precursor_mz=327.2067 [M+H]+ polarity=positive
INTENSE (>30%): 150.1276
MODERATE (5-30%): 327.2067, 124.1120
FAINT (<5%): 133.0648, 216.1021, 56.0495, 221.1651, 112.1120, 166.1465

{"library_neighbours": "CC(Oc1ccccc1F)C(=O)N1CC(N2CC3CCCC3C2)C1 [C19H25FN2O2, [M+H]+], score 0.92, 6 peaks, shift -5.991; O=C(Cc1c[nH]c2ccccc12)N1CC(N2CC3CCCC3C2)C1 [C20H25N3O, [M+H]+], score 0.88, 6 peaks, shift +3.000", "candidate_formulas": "C20H26N2O2 (0.0 ppm), C13H26N8S (-2.1 ppm), C15H29F3N2S (-2.9 ppm); 13 CHNOPSFCl formulas within 5 ppm", "formula": "C20H26N2O2", "fragments": "150.1276 C10H16N+; 133.0648 C9H9O+; 124.1120 C8H14N+", "groups": "amide; tertiary amine; benzene ring; pyrrolidine", "smiles": "O=C(C1CCc2ccccc2O1)N1CC(N2CC3CCCC3C2)C1", "instrument": "Orbitrap ID-X", "collision_energy": "NCE 30"}
